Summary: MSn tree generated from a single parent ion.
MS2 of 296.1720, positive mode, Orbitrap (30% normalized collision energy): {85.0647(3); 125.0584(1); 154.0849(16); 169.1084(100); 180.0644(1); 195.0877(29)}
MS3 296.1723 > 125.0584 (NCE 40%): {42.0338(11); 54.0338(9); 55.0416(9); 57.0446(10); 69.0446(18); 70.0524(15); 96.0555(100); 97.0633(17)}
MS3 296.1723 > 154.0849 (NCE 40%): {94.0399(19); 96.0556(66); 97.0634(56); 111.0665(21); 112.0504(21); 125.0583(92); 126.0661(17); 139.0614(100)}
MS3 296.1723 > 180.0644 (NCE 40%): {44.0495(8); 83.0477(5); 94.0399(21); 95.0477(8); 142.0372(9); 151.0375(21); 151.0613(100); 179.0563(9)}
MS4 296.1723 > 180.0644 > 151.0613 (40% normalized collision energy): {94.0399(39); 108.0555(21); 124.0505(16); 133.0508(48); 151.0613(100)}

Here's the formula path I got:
C13H22N5O3+ -(C8H15N2O2)-> C5H7N3O+
C13H22N5O3+ -(C7H12NO2)-> C6H10N4O+
C13H22N5O3+ -(C6H14NO)-> C7H8N4O2+ -(CHO)-> C6H7N4O+
adduct: [M+H]+
formula: C13H21N5O3
smiles: COc1ncnc(N(C)C)c1NC(=O)NC1(C)CCOC1
